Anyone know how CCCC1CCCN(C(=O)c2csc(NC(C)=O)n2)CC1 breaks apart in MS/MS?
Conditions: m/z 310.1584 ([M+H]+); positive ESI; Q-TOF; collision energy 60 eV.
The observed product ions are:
mz = [126.996,99.002,71.990,169.007];
relInt = [1000,233,75,44];
